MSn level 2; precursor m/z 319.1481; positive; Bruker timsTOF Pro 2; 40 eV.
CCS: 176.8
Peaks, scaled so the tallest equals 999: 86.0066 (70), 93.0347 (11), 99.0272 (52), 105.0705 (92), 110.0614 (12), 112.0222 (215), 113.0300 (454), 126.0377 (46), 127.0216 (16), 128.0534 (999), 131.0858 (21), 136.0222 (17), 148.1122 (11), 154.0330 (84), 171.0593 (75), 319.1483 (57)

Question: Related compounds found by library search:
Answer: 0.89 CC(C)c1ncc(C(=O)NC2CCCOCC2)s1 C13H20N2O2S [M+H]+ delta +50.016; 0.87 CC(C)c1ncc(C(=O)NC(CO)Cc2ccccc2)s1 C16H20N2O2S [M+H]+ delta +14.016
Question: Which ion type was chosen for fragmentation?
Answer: [M+H]+
Question: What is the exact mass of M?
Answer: 318.1402
Question: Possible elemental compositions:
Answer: C17H22N2O2S (+2.0 ppm), C15H27O3PS (-3.2 ppm), C8H21F2N6O3P (+8.6 ppm); 45 CHNOPSFCl formulas within 10 ppm
Question: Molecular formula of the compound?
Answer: C17H22N2O2S
Question: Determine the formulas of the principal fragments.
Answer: 171.0593 C7H11N2OS+, 154.0330 C7H8NOS+, 128.0534 C6H10NS+, 126.0377 C6H8NS+, 113.0300 C5H7NS+, 112.0222 C5H6NS+, 105.0705 C8H9+, 86.0066 C3H4NS+
Question: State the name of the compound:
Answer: N-[1-hydroxy-3-(4-methylphenyl)propan-2-yl]-4-(propan-2-yl)-1,3-thiazole-5-carboxamide
Question: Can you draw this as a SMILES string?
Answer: Cc1ccc(CC(CO)NC(=O)c2scnc2C(C)C)cc1
